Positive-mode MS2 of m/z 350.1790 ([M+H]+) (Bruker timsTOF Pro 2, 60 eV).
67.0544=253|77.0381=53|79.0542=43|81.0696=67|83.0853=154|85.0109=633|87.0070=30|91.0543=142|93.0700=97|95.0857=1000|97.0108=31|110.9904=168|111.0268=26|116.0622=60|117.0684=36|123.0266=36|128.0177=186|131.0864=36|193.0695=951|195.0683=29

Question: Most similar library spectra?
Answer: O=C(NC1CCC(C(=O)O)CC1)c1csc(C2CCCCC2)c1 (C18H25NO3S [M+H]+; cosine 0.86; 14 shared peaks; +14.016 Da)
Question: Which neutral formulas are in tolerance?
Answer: C19H27NO3S (+1.6 ppm), C14H22F3N5O2 (-2.4 ppm), C11H24ClN9O2 (-6.9 ppm); 39 CHNOPSFCl formulas within 10 ppm
Question: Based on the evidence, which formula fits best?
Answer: C19H27NO3S
Question: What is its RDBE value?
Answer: 7
Question: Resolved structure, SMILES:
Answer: O=C(NC1CCCC(C(=O)O)CC1)c1csc(C2CCCCC2)c1
